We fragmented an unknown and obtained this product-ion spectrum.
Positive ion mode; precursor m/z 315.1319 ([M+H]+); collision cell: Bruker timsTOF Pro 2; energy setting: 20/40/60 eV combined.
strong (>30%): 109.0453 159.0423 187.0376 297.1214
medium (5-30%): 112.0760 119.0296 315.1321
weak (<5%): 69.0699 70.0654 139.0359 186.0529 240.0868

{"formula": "C15H17F3N2O2", "smiles": "Cc1ccc(C(=O)NCC2CCCC(=O)N2)cc1C(F)(F)F"}
